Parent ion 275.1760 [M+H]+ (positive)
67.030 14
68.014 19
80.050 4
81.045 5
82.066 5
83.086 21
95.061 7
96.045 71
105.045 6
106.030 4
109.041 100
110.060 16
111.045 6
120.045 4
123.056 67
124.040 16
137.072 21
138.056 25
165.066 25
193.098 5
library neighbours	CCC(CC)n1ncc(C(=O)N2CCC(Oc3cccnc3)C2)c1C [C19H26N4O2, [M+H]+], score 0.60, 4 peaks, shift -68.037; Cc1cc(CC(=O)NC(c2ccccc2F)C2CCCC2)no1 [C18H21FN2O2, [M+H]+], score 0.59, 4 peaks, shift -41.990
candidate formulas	C9H22N8S (-0.3 ppm), C16H22N2O2 (+2.2 ppm), C14H27O3P (-3.9 ppm); 8 CHNOPSFCl formulas within 10 ppm
formula	C16H22N2O2
fragments	165.066 C8H9N2O2+; 138.056 C7H8NO2+; 137.072 C7H9N2O+; 124.040 C6H6NO2+; 123.056 C6H7N2O+; 110.060 C6H8NO+; 96.045 C5H6NO+; 83.086 C6H11+
rdbe	7
smiles	C(=O)(c1c(CC)noc1C)N(CC#C)C1CCCCC1
instrument	Bruker timsTOF Pro 2
collision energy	40 eV
ccs	162.9
